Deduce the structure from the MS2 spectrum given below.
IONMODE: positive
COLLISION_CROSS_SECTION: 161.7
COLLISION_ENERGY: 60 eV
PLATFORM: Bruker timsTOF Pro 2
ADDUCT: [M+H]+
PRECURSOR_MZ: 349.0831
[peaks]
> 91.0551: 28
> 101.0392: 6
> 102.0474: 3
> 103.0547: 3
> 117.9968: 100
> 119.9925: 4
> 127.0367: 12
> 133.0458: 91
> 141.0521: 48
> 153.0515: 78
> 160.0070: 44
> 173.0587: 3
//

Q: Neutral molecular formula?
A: C14H15F3N2O3S
Q: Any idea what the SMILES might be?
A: c1cc(C(F)(F)F)ccc1CCNS(=O)(=O)c1c(C)noc1C
